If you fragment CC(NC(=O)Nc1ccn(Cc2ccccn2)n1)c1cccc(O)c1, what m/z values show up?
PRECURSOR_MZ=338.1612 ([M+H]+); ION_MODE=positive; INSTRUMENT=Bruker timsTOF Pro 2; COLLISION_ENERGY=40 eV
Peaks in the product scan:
77.039 12 C6H5+
91.054 11 C7H7+
92.050 62 C6H6N+
93.070 13 C7H9+
103.055 14 C8H7+
112.076 4
121.065 71 C8H9O+
131.061 5 C8H7N2+
139.013 2
155.118 8
158.072 4 C9H8N3+
175.098 5 C9H11N4+
201.078 100 C10H9N4O+
218.104 9 C10H12N5O+
